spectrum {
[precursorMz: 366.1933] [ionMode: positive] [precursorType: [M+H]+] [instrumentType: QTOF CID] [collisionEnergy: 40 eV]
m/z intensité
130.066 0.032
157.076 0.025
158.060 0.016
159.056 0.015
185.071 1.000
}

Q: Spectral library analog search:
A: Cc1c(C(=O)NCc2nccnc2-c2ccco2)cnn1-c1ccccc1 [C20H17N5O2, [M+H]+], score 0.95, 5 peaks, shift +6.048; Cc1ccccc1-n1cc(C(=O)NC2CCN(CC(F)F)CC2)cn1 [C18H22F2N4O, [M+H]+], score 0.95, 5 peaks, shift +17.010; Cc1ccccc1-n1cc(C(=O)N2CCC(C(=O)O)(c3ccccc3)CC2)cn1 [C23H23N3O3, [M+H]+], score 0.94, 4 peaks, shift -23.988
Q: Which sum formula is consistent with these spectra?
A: C20H23N5O2
Q: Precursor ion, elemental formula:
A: C20H24N5O2+
Q: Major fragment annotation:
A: 185.071 C11H9N2O+
Q: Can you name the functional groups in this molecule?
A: amide; tertiary amine; benzene ring; piperazine; pyrazole
Q: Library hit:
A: 1-[(5-methyl-1,2-oxazol-3-yl)methyl]-4-[1-(2-methylphenyl)-1H-pyrazole-4-carbonyl]piperazine
Q: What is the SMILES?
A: c1(-n2cc(C(=O)N3CCN(Cc4cc(C)on4)CC3)cn2)ccccc1C
